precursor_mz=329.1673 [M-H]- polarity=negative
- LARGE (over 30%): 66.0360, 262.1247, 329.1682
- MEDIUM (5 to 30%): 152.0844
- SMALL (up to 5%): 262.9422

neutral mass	330.1744
candidate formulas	C19H23FN2O2 (+0.7 ppm), C17H28FO3P (-4.3 ppm), C13H28ClFN2O4 (+7.3 ppm), C16H27FN2O2S (-9.5 ppm); 35 CHNOPSFCl formulas within 10 ppm
formula	C19H23FN2O2
precursor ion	C19H22FN2O2-
smiles	O=C(CCCn1cccc1)NCC1CCOC1c1ccc(F)cc1
instrument	Bruker timsTOF Pro 2
collision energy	20/40/60 eV combined
ccs	183.1
